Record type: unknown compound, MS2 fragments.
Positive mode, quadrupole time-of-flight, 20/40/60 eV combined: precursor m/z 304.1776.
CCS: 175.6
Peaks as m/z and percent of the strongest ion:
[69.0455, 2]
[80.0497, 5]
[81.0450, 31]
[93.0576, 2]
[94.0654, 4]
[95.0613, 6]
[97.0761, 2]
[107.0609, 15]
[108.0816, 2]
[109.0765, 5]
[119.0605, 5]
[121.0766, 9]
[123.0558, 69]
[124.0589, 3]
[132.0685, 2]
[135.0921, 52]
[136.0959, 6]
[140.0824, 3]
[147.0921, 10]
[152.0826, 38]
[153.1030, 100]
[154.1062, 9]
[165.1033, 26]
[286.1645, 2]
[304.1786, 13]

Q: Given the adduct [M+H]+, what is the neutral mass? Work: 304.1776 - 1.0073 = 303.1703 Da.
Of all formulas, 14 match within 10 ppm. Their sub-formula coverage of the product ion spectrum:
C12H22FN5O3 -1.1 ppm, 94%
C15H21N5O2 +2.6 ppm, 96%
C13H26N3O3P -2.8 ppm, 91%
C12H25N5O2S -8.5 ppm, 92%
Formula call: C15H21N5O2 | +2.6 ppm | RDBE 8
Breaking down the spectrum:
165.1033 C9H13N2O+, loss of C6H9N3O
153.1030 C8H13N2O+, loss of C7H9N3O
152.0826 C7H10N3O+, loss of C8H12N2O
147.0921 C9H11N2+, loss of C6H11N3O2
135.0921 C8H11N2+, loss of C7H11N3O2
123.0558 C6H7N2O+, loss of C9H15N3O
121.0766 C7H9N2+, loss of C8H13N3O2
107.0609 C6H7N2+, loss of C9H15N3O2
81.0450 C4H5N2+, loss of C11H17N3O2
Putative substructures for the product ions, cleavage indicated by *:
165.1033 *CC1CCCOC1c1ccn[nH]1
153.1030 *C1CCCOC1c1ccn[nH]1
152.0826 *CNC(=O)c1cc(C)nn1C
123.0558 *C(=O)c1cc(C)nn1C
Name: 1,3-dimethyl-N-{[(2R,3S)-2-(1H-pyrazol-5-yl)oxan-3-yl]methyl}-1H-pyrazole-5-carboxamide; Formula: C15H21N5O2; SMILES: Cc1cc(C(=O)NCC2CCCOC2c2ccn[nH]2)n(C)n1
